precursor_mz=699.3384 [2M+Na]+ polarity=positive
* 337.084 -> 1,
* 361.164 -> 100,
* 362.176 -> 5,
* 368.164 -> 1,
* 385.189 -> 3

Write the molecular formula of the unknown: C19H22N4O2
Main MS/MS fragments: 361.164 C19H22N4NaO2+
Which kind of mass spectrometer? Bruker timsTOF Pro 2
CE: 20 eV
Collision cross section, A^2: 255.9
